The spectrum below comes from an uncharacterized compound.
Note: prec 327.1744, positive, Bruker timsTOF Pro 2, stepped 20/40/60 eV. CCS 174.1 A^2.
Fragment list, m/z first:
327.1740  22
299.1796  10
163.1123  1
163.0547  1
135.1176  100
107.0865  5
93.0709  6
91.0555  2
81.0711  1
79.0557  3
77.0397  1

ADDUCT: [M+H]+
NEUTRAL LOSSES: CO (carbon monoxide) to 299.1796
FORMULA: C16H26N2O3S
GROUPS: amide; sulfonamide; piperazine
SMILES: CS(=O)(=O)N1CCN(C(=O)C23CC4CC(CC(C4)C2)C3)CC1
